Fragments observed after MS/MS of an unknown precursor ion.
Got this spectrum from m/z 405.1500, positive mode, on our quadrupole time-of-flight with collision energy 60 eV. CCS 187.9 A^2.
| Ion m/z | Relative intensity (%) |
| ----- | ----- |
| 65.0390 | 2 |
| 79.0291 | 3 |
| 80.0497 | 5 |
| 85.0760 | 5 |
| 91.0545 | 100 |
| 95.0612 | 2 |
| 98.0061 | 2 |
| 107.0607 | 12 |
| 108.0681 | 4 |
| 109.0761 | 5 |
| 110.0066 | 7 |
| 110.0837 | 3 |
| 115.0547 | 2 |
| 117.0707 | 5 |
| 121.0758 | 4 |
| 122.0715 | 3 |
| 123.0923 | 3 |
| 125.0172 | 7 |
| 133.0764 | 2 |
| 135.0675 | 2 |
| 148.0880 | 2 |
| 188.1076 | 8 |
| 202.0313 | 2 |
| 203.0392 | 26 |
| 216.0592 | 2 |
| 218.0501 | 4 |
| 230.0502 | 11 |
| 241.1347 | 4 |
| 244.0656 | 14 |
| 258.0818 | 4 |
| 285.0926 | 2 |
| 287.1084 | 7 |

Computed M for [M+H]+: 405.1500 - 1.0073 = 404.1427
Candidates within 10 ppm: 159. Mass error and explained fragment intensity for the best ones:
C18H21FN6O2S -0.9 ppm, 100%
C21H20N6OS +2.0 ppm, 100%
C19H25N4O2PS -2.1 ppm, 100%
The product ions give C21H20N6OS and C18H21FN6O2S the same support; formula: C21H20N6OS (+2.0 ppm, RDBE 15).
Explained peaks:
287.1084 C13H15N6S+, loss of C8H6O
244.0656 C11H10N5S+, loss of C10H11NO
230.0502 C10H8N5S+, loss of C11H13NO
203.0392 C9H7N4S+, loss of C12H14N2O
188.1076 C12H14NO+, loss of C9H7N5S
107.0607 C6H7N2+, loss of C15H14N4OS
91.0545 C7H7+, loss of C14H14N6OS; benzyl/tropylium
Annotation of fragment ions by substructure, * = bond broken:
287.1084 *N1CCN(c2ccc3nnc(-c4ccsc4)n3n2)CC1
203.0392 *c1ccc2nnc(-c3ccsc3)n2n1
188.1076 *CCN(CC*)C(=O)Cc1ccccc1
91.0545 *Cc1ccccc1
Hence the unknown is O=C(Cc1ccccc1)N1CCN(c2ccc3nnc(-c4ccsc4)n3n2)CC1, corresponding to C21H20N6OS.
